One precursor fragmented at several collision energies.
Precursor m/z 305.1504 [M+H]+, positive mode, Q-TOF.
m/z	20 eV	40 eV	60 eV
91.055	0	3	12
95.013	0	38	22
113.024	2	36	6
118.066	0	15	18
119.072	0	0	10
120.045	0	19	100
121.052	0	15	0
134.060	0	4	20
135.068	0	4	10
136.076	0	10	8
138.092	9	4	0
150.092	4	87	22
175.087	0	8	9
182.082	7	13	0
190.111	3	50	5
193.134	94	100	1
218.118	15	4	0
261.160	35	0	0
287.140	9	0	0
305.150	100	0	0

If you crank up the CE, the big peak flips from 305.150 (C16H21N2O4+) to 120.045 (C7H6NO+).
{"formula": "C16H20N2O4", "name": "1-[4-(2-methoxyphenyl)piperazine-1-carbonyl]cyclopropane-1-carboxylic acid", "smiles": "COc1ccccc1N1CCN(C(=O)C2(C(=O)O)CC2)CC1"}
